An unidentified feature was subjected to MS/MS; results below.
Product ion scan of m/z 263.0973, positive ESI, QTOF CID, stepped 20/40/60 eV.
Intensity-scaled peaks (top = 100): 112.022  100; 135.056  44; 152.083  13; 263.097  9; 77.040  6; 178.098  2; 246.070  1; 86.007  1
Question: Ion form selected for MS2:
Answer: [M+H]+
Question: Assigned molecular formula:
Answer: C12H14N4OS
Question: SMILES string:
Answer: CC(NC(=O)c1cc(C2CC2)[nH]n1)c1nccs1
